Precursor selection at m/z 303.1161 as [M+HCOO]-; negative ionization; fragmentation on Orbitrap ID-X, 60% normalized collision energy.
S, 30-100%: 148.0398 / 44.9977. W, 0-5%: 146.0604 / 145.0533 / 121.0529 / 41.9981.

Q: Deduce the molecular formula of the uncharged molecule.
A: C12H16F2N2O2
Q: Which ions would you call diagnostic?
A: 41.9981 = cyanate
Q: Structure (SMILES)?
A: Cc1ccc(NC(=O)C(C)N)cc1OCC(F)F
